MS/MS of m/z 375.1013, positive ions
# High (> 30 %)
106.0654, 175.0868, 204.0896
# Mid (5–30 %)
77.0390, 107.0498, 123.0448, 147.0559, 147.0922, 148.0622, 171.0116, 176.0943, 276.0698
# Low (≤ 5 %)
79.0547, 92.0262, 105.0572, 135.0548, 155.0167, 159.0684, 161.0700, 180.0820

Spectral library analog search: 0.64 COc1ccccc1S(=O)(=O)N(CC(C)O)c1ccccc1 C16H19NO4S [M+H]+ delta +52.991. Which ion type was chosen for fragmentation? [M+H]+. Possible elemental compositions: C10H20ClFN6O4S (+0.2 ppm), C18H18N2O5S (+1.0 ppm), C18H21ClF2O2S (+5.7 ppm), C14H9F3N10 (-6.3 ppm), C11H18F3N4O5P (-7.1 ppm); 148 CHNOPSFCl formulas within 10 ppm. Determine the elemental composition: C18H18N2O5S. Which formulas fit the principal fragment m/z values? 204.0896 C11H12N2O2+; 175.0868 C10H11N2O+; 106.0654 C7H8N+. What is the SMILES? COc1ccc(S(=O)(=O)Nc2ccc(CN3C(=O)CCC3=O)cc2)cc1. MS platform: Bruker timsTOF Pro 2. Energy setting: 40 eV. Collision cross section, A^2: 193.5.
